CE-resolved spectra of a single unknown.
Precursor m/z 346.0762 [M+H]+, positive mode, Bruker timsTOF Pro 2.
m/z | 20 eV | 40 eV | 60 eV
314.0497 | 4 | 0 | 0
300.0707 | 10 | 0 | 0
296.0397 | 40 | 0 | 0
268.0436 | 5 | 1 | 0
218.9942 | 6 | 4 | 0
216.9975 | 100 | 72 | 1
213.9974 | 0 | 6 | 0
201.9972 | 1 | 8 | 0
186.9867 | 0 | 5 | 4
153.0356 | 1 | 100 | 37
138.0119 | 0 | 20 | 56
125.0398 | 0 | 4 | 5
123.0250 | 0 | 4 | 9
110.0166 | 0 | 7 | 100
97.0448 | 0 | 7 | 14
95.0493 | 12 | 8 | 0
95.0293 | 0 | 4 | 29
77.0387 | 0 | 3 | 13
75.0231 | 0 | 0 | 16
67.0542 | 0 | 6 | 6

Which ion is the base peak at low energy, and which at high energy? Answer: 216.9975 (C8H6FO4S+) and 110.0166 (C6H3FO+), respectively.
{"formula": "C14H16FNO6S", "smiles": "COC(=O)c1c(F)cccc1S(=O)(=O)N1CCCC1(C)C(=O)O"}
